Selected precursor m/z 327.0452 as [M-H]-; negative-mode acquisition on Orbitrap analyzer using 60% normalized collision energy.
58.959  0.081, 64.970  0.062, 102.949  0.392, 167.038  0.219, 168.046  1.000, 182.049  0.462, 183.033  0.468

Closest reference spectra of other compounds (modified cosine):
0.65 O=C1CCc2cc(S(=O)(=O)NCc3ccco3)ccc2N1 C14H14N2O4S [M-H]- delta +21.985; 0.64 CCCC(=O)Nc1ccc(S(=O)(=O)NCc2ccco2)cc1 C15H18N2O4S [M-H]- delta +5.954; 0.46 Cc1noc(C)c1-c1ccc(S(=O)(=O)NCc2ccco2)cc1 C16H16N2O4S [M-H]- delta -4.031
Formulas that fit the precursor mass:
C16H12N2O4S (+2.1 ppm), C9H16ClF3O7 (-3.6 ppm), C11H13ClN6O2S (+4.7 ppm); 53 CHNOPSFCl formulas within 5 ppm
Give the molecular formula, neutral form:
C16H12N2O4S
What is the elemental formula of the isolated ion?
C16H11N2O4S-
Identify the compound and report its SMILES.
O=C1Nc2ccc(S(=O)(=O)NCc3ccco3)c3cccc1c23
